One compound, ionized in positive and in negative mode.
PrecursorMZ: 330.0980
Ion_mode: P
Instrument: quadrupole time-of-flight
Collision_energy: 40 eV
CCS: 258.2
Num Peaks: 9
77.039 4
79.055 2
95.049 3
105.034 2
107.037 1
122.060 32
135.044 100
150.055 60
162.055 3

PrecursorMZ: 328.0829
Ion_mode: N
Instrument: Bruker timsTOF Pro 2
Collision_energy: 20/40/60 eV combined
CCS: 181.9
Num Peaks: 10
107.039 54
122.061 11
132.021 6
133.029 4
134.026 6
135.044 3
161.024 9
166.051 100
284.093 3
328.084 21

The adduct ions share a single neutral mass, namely 329.0907 from 330.0980 as [M+H]+; 329.0902 from 328.0829 as [M-H]-.
formula	C17H15NO6
fragments	from the [M-H]- precursor, 166.051 C8H8NO3-; 161.024 C9H5O3-; 132.021 C8H4O2-; 122.061 C7H8NO-; 107.039 C6H5NO-
smiles	COc1ccc(NC(=O)Cc2ccc3c(c2)OCO3)c(C(=O)O)c1
